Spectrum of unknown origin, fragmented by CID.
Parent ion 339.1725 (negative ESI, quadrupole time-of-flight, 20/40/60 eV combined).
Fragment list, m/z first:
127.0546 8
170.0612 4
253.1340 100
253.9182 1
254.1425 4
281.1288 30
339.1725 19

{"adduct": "[M-H]-", "formula": "C20H24N2O3", "groups": "amide, alcohol, benzene ring, piperidine", "smiles": "CC(C)(O)C(=O)N1CCCC(NC(=O)c2ccc3ccccc3c2)C1"}
